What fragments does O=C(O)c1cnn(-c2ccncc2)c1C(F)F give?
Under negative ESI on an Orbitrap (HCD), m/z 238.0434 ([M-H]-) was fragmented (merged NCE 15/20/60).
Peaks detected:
50.003,100
93.045,4
94.029,38
117.027,47 (C4H3F2N2-)
147.036,17
174.047,49 (C9H5FN3-)
194.053,72 (C9H6F2N3-)
238.043,15 (C10H6F2N3O2-)
